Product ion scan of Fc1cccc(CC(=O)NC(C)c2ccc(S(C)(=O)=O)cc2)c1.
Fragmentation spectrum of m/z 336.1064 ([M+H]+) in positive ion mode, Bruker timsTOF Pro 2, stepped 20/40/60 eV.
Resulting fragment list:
> 30 %: 109.0453,154.0666,121.0652,183.0477 | 5–30 %: 103.0547,77.0393,91.0549,93.0705,336.1072 | ≤ 5 %: 83.0299
CCS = 185.6
